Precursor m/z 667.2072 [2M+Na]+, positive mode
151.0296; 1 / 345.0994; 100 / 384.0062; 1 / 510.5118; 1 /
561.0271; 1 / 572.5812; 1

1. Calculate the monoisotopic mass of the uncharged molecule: 322.1084
2. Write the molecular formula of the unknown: C16H19ClN2O3
3. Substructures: amide; lactam; benzene ring; morpholine; aryl chloride
4. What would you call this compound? 5-[(2S)-2-(4-chlorophenyl)morpholine-4-carbonyl]piperidin-2-one
5. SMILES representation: O=C1CCC(C(=O)N2CCOC(c3ccc(Cl)cc3)C2)CN1
6. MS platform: Bruker timsTOF Pro 2
7. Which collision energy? 40 eV
8. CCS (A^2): 251.6
